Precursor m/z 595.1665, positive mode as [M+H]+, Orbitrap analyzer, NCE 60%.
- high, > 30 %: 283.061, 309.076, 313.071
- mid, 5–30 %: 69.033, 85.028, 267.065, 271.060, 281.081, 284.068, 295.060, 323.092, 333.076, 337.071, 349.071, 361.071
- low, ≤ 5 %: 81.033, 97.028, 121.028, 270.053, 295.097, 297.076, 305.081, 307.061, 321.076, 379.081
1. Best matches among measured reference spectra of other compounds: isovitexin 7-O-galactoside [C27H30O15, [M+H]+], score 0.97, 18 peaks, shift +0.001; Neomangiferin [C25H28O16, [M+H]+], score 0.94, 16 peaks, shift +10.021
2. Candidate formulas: C27H30O15 (+1.3 ppm), C21H37ClFN2O10PS (+2.2 ppm), C31H34Cl2F2O3S (+3.1 ppm), C19H32ClF5N2O11 (-3.8 ppm); 453 CHNOPSFCl formulas within 5 ppm
3. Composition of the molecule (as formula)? C27H30O15
4. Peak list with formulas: 313.071 C17H13O6+; 309.076 C18H13O5+; 283.061 C16H11O5+
5. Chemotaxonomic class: Phenylpropanoids and polyketides / Flavonoids
6. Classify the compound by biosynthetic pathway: Shikimates and Phenylpropanoids / Flavonoids
7. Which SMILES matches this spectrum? O=c1cc(-c2ccc(O)cc2)oc2cc(O)c(C3OC(CO)C(O)C(O)C3OC3OC(CO)C(O)C(O)C3O)c(O)c12
8. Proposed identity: Meloside A
9. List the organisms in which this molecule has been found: Cucumis sativus, Cucumis melo
